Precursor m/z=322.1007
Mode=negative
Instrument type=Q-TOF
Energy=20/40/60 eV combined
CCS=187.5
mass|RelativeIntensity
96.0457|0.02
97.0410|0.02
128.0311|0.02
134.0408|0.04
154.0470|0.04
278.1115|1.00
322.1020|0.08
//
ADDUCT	[M-H]-
NEUTRAL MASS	323.1081
CANDIDATE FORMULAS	C15H15F2N3O3 (-0.5 ppm), C16H19FNO3P (-2.1 ppm), C8H15F2N9OS (-2.7 ppm), C13H14F5N3O (+7.0 ppm), C12H19ClFN3O4 (+9.8 ppm); 56 CHNOPSFCl formulas within 10 ppm
FORMULA	C15H15F2N3O3
FRAGMENTS	278.1115 C14H14F2N3O-, 154.0470 C8H6F2N-, 134.0408 C8H5FN-
NEUTRAL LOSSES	CO2 (carbon dioxide) to 278.1115
GROUPS	carboxylic acid, tertiary amine, aniline nitrogen, benzene ring, piperazine, aryl fluoride
SMILES	O=C(O)c1coc(CN2CCN(c3cc(F)ccc3F)CC2)n1
